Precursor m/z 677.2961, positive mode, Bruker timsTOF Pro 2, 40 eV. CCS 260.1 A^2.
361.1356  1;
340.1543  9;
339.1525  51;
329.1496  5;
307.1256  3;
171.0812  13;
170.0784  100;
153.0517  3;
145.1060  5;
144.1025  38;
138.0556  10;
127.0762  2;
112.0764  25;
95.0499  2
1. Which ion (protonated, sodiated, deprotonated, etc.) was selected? [2M+H]+
2. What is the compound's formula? C17H20F2N2O3
3. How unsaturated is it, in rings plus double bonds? 8
4. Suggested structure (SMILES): COC(=O)C1CCC(NC(=O)NC2CC2c2c(F)cccc2F)C1
